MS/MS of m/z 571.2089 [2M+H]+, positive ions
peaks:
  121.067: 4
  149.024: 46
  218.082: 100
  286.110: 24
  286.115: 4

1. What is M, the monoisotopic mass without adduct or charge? 285.1001
2. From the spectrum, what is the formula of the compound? C16H15NO4
3. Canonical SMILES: O=C(O)c1ccc(C(=O)N2CCCC2c2ccco2)cc1
4. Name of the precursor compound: 4-[2-(furan-2-yl)pyrrolidine-1-carbonyl]benzoic acid
5. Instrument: Bruker timsTOF Pro 2
6. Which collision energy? 40 eV
7. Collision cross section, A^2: 227.6
